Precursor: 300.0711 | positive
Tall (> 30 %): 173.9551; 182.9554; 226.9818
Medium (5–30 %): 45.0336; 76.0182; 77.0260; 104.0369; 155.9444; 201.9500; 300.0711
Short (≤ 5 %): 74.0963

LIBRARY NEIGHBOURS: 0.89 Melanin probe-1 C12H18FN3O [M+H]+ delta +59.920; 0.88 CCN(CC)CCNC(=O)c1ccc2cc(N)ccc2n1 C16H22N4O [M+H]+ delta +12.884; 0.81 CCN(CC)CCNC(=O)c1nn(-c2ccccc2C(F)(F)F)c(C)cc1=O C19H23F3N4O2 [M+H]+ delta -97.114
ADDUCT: [M+H]+
FORMULA: C12H18BrN3O
PRECURSOR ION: C12H19BrN3O+
SMILES: CCN(CC)CCNC(=O)c1ccc(Br)cn1
INSTRUMENT: Orbitrap ID-X, MSn scans merged into one pseudo-MS2
COLLISION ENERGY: stepped or merged NCE 20/30/40/60
